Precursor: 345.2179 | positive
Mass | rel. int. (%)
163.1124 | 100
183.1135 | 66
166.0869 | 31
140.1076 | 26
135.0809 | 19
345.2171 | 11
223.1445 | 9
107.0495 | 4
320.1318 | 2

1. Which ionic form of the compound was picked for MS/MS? [M+H]+
2. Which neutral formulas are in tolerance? C20H28N2O3 (+1.8 ppm), C10H29FN8O2S (-3.5 ppm), C20H31ClF2 (+6.9 ppm); 27 CHNOPSFCl formulas within 10 ppm
3. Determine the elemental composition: C20H28N2O3
4. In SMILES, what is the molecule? CCOc1ccccc1C(CC)NC(=O)N1CC2C3CCC(O3)C2C1
5. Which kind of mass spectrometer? Bruker timsTOF Pro 2
6. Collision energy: 20 eV
7. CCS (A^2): 186.1
